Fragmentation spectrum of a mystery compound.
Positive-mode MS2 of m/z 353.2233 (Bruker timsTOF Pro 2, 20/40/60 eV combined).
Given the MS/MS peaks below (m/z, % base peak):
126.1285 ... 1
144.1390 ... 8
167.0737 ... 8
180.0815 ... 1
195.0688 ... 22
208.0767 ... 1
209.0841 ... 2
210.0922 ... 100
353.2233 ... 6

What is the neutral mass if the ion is [M+H]+? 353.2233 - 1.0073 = 352.2160 Da.
Against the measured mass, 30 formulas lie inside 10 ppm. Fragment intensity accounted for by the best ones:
C13H30FN6O2P +2.4 ppm, 77%
C22H28N2O2 +2.7 ppm, 100%
C12H26F2N8O2 +3.8 ppm, 78%
C17H29ClN6 +5.1 ppm, 87%
Since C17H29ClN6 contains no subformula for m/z 144.1390, and C22H28N2O2 yields C8H18NO+, the latter is preferred.
Best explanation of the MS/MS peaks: C22H28N2O2 (+2.7 ppm, RDBE 10).
So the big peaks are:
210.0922 C14H12NO+, loss of C8H17NO
195.0688 C13H9NO+, loss of C9H20NO
167.0737 C12H9N+, loss of C10H20NO2
144.1390 C8H18NO+, loss of C14H11NO
Conclusion: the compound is CCCC1(CO)CCN(C(=O)c2ccccc2Nc2ccc(C)cc2)C1, formula C22H28N2O2.
